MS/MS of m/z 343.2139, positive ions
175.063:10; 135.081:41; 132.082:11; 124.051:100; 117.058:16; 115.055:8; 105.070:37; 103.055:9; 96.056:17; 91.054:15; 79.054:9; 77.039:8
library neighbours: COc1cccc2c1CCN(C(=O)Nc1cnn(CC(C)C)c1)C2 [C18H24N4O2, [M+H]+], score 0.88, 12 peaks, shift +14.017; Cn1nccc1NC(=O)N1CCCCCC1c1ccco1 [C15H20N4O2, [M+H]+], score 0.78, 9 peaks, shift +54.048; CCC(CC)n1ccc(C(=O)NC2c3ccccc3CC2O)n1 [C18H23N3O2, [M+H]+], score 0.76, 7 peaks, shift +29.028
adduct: [M+H]+
formula: C19H26N4O2
precursor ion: C19H27N4O2+
fragments: 135.081 C9H11O+; 124.051 C5H6N3O+; 117.058 C8H7N+; 105.070 C8H9+; 96.056 C4H6N3+
groups: methoxy; urea; benzene ring; pyrazole
smiles: O(C)c1cccc2c1CCN(C(=O)Nc1cc(C)n(C(C)CC)n1)C2
instrument: Bruker timsTOF Pro 2
collision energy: 60 eV
ccs: 191.3
